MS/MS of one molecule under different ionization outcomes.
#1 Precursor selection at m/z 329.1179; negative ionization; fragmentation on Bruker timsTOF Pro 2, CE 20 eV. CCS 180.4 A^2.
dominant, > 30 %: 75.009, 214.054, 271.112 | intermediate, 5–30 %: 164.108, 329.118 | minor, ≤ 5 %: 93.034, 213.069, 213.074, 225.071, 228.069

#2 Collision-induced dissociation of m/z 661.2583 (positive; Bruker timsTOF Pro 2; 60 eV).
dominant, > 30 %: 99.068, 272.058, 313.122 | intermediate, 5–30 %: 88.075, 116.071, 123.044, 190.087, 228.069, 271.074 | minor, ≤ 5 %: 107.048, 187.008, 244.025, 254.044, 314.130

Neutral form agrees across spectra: 330.1252 from 329.1179 as [M-H]-, 330.1255 from 661.2583 as [2M+H]+.
formula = C14H22N2O5S
fragments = from the [2M+H]+ precursor, 313.122 C14H21N2O4S+, 272.058 C11H14NO5S+, 271.074 C11H15N2O4S+, 190.087 C11H12NO2+, 116.071 C5H10NO2+
smiles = CC(C)NS(=O)(=O)c1ccc(OCC(=O)NCCCO)cc1
name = N-(3-hydroxypropyl)-2-{4-[(propan-2-yl)sulfamoyl]phenoxy}acetamide
